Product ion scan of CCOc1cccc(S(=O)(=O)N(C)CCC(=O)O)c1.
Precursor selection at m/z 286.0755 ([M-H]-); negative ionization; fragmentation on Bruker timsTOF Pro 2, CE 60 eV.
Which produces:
> 30 %: 109.030, 120.046, 93.035 [C6H5O-]. 5–30 %: 63.963 [O2S-], 64.971 [HO2S-], 156.995 [C6H5O3S-], 93.997 [CH4NO2S-]. ≤ 5 %: 107.039 [C3H9NOS-].
CCS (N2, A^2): 161.6
